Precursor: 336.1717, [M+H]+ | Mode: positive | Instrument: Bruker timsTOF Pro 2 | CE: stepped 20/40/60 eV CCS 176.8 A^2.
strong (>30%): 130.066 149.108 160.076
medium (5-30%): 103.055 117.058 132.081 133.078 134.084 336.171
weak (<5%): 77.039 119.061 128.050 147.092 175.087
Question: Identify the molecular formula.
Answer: C20H21N3O2
Question: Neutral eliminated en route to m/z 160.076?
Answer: C10H12N2O
Question: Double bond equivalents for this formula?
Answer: 12
Question: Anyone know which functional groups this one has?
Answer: amide, methoxy, aniline nitrogen, benzene ring, indole
Question: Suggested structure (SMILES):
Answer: COc1cccc2[nH]cc(CC(=O)N3CCN(C)c4ccccc43)c12
Question: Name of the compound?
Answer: 2-(4-methoxy-1H-indol-3-yl)-1-(4-methyl-1,2,3,4-tetrahydroquinoxalin-1-yl)ethan-1-one
